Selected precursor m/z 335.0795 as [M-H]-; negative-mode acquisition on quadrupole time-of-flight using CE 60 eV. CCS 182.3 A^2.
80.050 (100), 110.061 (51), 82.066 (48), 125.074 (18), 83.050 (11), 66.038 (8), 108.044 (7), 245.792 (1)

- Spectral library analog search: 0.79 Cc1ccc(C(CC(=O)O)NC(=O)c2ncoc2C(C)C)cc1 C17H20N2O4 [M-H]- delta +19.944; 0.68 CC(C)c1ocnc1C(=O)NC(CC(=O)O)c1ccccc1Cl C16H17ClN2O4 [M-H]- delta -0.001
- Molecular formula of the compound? C16H17ClN2O4
- Which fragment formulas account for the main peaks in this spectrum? 110.061 C6H8NO-; 82.066 C5H8N-; 80.050 C5H6N-
- Structure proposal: CC(C)c1ocnc1C(=O)NC(CC(=O)O)c1ccc(Cl)cc1
